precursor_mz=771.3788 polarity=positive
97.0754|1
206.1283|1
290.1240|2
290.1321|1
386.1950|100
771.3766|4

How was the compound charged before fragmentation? [2M+H]+. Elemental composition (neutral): C18H23N7O3. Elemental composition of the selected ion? C36H47N14O6+. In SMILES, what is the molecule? Cc1c(C2C(CNc3c(C#N)c(=O)n(C)c(=O)n3C)CC(=O)N2C)cnn1C. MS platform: Bruker timsTOF Pro 2. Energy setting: 20 eV. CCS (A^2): 259.1.
